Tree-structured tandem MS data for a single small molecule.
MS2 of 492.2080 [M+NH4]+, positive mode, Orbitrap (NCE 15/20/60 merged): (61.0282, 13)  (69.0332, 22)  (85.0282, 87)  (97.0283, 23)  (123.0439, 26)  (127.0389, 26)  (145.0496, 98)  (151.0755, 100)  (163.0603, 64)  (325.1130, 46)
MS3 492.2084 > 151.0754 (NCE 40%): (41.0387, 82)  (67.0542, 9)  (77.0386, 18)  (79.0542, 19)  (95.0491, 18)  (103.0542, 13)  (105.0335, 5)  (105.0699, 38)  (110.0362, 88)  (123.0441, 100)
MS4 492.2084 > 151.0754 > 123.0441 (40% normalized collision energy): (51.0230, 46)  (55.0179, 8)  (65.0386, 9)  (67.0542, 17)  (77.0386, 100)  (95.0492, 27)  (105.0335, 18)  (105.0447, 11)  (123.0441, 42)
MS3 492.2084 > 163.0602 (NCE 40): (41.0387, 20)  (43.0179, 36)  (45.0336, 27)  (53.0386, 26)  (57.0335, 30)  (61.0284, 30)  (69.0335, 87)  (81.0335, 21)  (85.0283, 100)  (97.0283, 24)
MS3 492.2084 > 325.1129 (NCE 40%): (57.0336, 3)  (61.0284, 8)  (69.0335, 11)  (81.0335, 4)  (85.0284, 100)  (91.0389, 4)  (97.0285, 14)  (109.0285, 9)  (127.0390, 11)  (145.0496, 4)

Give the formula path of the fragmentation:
C21H34NO12+ -(C12H23NO10)-> C9H11O2+ -(C2H4)-> C7H7O2+
C21H34NO12+ -(C15H23NO7)-> C6H11O5+
formula	C21H30O12
class	Organic oxygen compounds > Organooxygen compounds > Carbohydrates and carbohydrate conjugates
np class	Shikimates and Phenylpropanoids; Phenylpropanoids (C6-C3)
smiles	C=CCc1ccc(OC2OC(CO)C(O)C(O)C2O)c(OC2OC(CO)C(O)C(O)C2O)c1
name	3,4-Dihydroxyallylbenzene 3,4-di-O-glucoside
